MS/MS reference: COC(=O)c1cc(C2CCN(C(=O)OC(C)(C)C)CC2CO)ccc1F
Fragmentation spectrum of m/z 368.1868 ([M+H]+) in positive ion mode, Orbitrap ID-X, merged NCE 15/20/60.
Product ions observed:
ion 44.049: 164 (C2H6N+)
ion 56.049: 28 (C3H6N+)
ion 70.065: 200 (C4H8N+)
ion 167.050: 28 (C9H8FO2+)
ion 252.038: 23
ion 268.134: 999 (C14H19FNO3+)
ion 294.114: 79 (C15H17FNO4+)
ion 312.124: 85 (C15H19FNO5+)
